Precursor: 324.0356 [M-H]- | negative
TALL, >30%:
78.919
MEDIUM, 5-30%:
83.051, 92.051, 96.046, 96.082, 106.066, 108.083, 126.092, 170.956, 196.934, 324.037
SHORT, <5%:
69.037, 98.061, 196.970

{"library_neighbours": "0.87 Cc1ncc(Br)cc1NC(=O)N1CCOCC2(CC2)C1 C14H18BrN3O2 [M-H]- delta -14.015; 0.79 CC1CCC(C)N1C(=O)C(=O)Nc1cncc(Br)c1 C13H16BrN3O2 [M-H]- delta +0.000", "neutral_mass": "325.0426", "formula": "C13H16BrN3O2", "groups": "urea; pyridine; aryl bromide", "smiles": "C1CC12COCCN(C(=O)Nc1cncc(Br)c1)C2", "name": "N-(5-bromopyridin-3-yl)-5-oxa-8-azaspiro[2.6]nonane-8-carboxamide", "instrument": "Bruker timsTOF Pro 2", "collision_energy": "40 eV", "ccs": "167.9"}
